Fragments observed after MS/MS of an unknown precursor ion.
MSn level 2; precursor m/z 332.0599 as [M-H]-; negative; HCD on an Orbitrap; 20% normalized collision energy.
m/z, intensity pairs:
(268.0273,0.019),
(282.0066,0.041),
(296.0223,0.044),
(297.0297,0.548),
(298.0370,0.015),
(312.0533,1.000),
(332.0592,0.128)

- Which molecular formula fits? C16H13ClFN3O2
- Which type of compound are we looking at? Benzodiazines
- SMILES: Fc1cc(Cl)ccc1Nc1ncnc2cc(OC)c(OC)cc12
